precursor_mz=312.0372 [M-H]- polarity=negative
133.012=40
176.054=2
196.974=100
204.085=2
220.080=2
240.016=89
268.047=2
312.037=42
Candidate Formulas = C13H15NO4S2 (+0.7 ppm), C13H7N5O5 (-0.8 ppm), C10H13F2NO6S (+4.2 ppm), C11H12N3O6P (-6.1 ppm); 66 CHNOPSFCl formulas within 10 ppm
Formula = C13H15NO4S2
Smiles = O=S(=O)(c1csc2ccccc12)N(CC)C(C)C(=O)O
Instrument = Bruker timsTOF Pro 2
Collision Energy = 20 eV
Ccs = 167.5
